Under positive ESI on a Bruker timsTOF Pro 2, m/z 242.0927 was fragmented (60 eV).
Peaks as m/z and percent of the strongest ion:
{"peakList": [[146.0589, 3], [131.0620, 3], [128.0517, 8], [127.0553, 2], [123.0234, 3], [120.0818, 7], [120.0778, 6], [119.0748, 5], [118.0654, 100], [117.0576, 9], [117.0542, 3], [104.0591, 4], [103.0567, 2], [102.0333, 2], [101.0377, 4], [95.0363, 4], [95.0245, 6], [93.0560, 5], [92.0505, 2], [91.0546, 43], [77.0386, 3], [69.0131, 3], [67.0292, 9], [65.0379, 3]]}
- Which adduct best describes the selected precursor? [M+H]+
- Candidate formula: C13H11N3O2
- Functional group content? amide; benzene ring
- Structure, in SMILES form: O=C(c1ccc(=O)[nH]n1)N1CCc2ccccc21
